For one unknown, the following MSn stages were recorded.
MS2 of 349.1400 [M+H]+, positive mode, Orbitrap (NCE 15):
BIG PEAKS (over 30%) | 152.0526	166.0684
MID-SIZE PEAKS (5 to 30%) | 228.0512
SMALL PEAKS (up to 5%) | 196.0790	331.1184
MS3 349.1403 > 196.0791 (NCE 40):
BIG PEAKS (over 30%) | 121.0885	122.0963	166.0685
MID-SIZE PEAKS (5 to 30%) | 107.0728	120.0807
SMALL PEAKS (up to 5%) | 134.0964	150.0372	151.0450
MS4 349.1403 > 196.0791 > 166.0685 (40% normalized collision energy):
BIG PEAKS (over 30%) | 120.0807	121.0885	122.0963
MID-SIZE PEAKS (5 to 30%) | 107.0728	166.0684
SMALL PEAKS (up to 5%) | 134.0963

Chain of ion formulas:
C18H25N2OS2+ -(C8H11NS)-> C10H14NOS+ -(CH2O)-> C9H12NS+
Formula: C18H24N2OS2
Smiles: CN(C)c1ccc(SCOCSc2ccc(N(C)C)cc2)cc1
